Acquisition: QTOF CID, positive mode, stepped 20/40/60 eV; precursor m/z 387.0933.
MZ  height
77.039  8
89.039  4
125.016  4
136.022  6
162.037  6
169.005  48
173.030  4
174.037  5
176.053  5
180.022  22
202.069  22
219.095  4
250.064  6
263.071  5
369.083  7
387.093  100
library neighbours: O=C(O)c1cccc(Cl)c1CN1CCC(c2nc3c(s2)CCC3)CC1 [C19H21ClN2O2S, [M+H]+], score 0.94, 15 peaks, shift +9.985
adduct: [M+H]+
neutral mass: 386.0856
candidate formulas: C13H19FO12 (-0.1 ppm), C20H19ClN2O2S (+1.2 ppm), C14H24ClO8P (-9.6 ppm); 185 CHNOPSFCl formulas within 10 ppm
formula: C20H19ClN2O2S
fragments: 369.083 C20H18ClN2OS+, 250.064 C13H13ClNO2+, 202.069 C12H12NS+, 180.022 C9H7ClNO+, 169.005 C8H6ClO2+, 162.037 C9H8NS+, 136.022 C7H6NS+, 77.039 C6H5+
smiles: O=C(O)c1cccc(Cl)c1CN1CCC(c2nc3ccccc3s2)CC1
